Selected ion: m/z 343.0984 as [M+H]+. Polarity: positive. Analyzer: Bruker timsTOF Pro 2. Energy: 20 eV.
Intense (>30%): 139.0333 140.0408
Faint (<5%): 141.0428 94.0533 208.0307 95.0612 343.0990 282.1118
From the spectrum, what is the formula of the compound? C15H14N6O2S. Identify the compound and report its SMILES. Nc1cc(CSc2nnnn2-c2ccc3c(c2)OCCO3)ccn1.
